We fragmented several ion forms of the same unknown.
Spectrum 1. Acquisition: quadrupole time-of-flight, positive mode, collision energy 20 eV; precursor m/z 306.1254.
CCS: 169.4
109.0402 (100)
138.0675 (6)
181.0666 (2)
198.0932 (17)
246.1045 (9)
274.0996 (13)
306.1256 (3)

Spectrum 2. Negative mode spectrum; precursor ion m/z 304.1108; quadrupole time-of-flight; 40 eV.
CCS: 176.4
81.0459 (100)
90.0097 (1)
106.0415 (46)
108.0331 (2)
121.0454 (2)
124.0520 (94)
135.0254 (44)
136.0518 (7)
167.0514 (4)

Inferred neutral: 305.1181 from 306.1254 as [M+H]+, 305.1181 from 304.1108 as [M-H]-
FORMULA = C15H16FN3O3
FRAGMENTS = from the [M+H]+ precursor, 274.0996 C14H13FN3O2+, 246.1045 C13H13FN3O+, 198.0932 C10H13FNO2+, 109.0402 C5H5N2O+
SMILES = COC(=O)C(CNC(=O)c1cn[nH]c1C)c1ccc(F)cc1
